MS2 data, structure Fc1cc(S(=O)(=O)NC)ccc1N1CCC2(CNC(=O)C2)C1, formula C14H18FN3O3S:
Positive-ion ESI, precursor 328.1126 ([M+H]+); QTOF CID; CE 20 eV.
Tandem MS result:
FAINT (0-5%):
112.0769 [C6H10NO+]; 176.0856; 184.0772
MODERATE (5-30%):
217.0447 [C8H10FN2O2S+]
INTENSE (30-100%):
233.1098; 249.1055 [C13H17N2OS+]; 297.0726 [C13H14FN2O3S+]; 328.1133 [C14H19FN3O3S+]
